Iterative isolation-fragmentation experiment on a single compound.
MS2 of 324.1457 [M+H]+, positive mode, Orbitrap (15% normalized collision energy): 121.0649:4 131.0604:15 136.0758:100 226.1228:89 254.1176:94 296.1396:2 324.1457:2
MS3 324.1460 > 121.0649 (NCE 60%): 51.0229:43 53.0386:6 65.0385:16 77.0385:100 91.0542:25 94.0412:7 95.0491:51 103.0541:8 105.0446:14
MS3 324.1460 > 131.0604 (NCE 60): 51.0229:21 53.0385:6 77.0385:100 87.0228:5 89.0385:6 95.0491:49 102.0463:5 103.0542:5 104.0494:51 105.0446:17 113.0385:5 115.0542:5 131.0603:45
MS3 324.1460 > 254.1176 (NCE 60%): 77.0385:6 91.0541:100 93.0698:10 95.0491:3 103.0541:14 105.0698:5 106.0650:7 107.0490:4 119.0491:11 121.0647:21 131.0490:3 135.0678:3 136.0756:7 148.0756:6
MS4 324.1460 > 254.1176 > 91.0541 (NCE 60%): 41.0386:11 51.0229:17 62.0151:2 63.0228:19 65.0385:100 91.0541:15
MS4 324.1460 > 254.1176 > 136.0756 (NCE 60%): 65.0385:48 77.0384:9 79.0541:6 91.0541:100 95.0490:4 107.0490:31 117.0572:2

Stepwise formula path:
C17H18N5O2+ -(C9H9N5O)-> C8H9O+
C17H18N5O2+ -(CH2N4)-> C16H16NO2+ -(C9H9NO2)-> C7H7+
C17H18N5O2+ -(CH2N4)-> C16H16NO2+ -(C8H6O)-> C8H10NO+
1. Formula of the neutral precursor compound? C17H17N5O2
2. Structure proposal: O=C(NCCc1ccc(O)cc1)C(c1ccccc1)n1cnnn1
